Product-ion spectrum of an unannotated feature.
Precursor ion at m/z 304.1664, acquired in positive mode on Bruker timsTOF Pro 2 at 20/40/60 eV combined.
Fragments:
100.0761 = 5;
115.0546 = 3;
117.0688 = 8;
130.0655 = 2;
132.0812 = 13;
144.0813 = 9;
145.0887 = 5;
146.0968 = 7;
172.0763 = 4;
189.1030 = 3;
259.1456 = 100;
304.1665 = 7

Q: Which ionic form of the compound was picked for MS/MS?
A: [M+H]+
Q: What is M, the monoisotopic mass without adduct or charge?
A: 303.1583
Q: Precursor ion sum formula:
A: C16H22N3O3+
Q: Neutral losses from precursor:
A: CH3NO (formamide (or NH3 + CO)) to 259.1456
Q: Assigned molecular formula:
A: C16H21N3O3
Q: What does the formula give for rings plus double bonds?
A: 8
Q: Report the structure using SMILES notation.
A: N1(C(=O)CN2CCc3ccccc3C2C(N)=O)CCOCC1
Q: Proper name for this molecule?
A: 2-[2-(morpholin-4-yl)-2-oxoethyl]-1,2,3,4-tetrahydroisoquinoline-1-carboxamide
